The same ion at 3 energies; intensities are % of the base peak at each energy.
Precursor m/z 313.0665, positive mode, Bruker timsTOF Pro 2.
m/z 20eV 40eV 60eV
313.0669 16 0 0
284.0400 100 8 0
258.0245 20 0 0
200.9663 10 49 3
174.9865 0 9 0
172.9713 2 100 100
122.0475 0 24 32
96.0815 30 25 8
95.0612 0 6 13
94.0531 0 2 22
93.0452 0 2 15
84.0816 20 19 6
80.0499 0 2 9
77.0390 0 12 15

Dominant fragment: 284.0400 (C11H15BrN3O+) at low energy, 172.9713 (C5H6BrN2+) at high energy.
- So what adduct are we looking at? [M+H]+
- Assigned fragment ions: 284.0400 C11H15BrN3O+, 258.0245 C9H13BrN3O+, 200.9663 C6H6BrN2O+, 172.9713 C5H6BrN2+, 122.0475 C6H6N2O+, 96.0815 C6H10N+, 95.0612 C5H7N2+, 94.0531 C5H6N2+
- Molecular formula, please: C12H17BrN4O
- Predicted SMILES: Cn1ncc(Br)c1CC(=O)NC1CC2(C1)CC2N
- Which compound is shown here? N-{1-aminospiro[2.3]hexan-5-yl}-2-(4-bromo-1-methyl-1H-pyrazol-5-yl)acetamide
